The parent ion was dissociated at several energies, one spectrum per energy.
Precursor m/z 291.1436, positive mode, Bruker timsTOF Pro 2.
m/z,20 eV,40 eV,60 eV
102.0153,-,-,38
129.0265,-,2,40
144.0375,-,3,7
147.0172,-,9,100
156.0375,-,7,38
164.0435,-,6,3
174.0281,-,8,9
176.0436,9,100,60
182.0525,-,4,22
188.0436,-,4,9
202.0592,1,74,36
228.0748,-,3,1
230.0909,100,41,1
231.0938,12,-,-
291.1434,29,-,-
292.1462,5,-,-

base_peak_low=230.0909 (C10H11F3N3+); base_peak_high=147.0172 (C5H2F3N2+)
{"adduct": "[M+H]+", "fragments": "230.0909 C10H11F3N3+; 202.0592 C8H7F3N3+; 182.0525 C8H6F2N3+; 176.0436 C6H5F3N3+; 147.0172 C5H2F3N2+", "formula": "C12H17F3N4O", "name": "2-({1-[4-(trifluoromethyl)pyrimidin-2-yl]piperidin-4-yl}amino)ethan-1-ol", "smiles": "OCCNC1CCN(c2nccc(C(F)(F)F)n2)CC1"}
